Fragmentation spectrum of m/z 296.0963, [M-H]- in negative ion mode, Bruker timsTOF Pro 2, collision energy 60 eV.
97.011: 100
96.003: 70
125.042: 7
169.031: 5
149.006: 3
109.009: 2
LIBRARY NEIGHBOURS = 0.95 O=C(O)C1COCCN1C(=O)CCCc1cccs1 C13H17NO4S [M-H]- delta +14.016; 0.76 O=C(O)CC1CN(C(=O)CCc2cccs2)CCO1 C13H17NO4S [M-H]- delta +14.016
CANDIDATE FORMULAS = C14H19NO4S (+0.3 ppm), C13H17FN3O2P (-2.2 ppm), C9H20ClN5O2S (+3.2 ppm), C15H20FNS2 (+4.9 ppm), C16H21Cl2N (-5.1 ppm); 32 CHNOPSFCl formulas within 10 ppm
FORMULA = C14H19NO4S
FRAGMENTS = 125.042 C7H9S-; 97.011 C5H5S-; 96.003 C5H4S-
SMILES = O=C(O)CC1CN(C(=O)CCCc2cccs2)CCO1
